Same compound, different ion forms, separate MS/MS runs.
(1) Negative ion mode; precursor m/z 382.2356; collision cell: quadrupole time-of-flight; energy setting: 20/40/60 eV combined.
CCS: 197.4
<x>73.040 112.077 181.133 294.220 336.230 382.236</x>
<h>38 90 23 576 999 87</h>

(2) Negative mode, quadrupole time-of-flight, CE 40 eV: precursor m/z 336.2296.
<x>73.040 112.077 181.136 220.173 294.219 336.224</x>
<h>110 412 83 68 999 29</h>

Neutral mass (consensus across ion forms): 337.2374 from 382.2356 as [M+HCOO]-; 337.2369 from 336.2296 as [M-H]-
Which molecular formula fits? C18H31N3O3. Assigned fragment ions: from the [M-H]- precursor, 294.219 C16H28N3O2-; 220.173 C14H22NO-; 181.136 C10H17N2O-; 112.077 C6H10NO-; 73.040 C2H5N2O-. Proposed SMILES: C1CCC1(C)C(=O)NCC1CCC(CNC(=O)CNC(C)=O)CC1. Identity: 1-methyl-N-{[(1r,4r)-4-[(2-acetamidoacetamido)methyl]cyclohexyl]methyl}cyclobutane-1-carboxamide.
